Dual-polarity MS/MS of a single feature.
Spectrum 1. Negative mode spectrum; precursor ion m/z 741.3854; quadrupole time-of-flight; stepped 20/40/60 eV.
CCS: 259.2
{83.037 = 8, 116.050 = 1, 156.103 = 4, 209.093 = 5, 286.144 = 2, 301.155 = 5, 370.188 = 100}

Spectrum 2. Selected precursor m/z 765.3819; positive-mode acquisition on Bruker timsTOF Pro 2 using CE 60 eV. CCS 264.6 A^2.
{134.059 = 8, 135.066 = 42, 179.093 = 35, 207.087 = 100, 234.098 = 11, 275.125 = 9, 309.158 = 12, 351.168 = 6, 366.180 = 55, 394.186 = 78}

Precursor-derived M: 371.1963 from 741.3854 as [2M-H]-, 371.1963 from 765.3819 as [2M+Na]+.
Q: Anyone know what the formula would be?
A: C19H25N5O3
Q: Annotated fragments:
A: from the [2M+Na]+ precursor, 234.098 C10H12N5O2+; 179.093 C8H11N4O+; 134.059 C6H9NNaO+
Q: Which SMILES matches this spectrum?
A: C1CCC(CCC(=O)O)CN1C(=O)C(Cc1ccccc1)n1nnnc1C
